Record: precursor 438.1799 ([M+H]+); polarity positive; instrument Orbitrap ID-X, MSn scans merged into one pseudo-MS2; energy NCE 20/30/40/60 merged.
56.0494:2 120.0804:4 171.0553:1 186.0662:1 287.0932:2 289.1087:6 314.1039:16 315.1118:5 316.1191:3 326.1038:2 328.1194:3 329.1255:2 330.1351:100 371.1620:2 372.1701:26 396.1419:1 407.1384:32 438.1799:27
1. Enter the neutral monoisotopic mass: 437.1731
2. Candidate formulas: C22H24ClN7O (-1.1 ppm), C25H25F2N3S (-2.5 ppm), C19H33ClFN3OS2 (-2.6 ppm); 88 CHNOPSFCl formulas within 5 ppm
3. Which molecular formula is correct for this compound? C22H24ClN7O
4. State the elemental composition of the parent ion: C22H25ClN7O+
5. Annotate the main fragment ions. 407.1384 C21H20ClN6O+, 330.1351 C19H16N5O+, 314.1039 C18H12N5O+
6. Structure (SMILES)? c1(Nc2ccc(N3CCNCC3)cc2)ncc(Cl)c(Nc2ccccc2C(=O)NC)n1
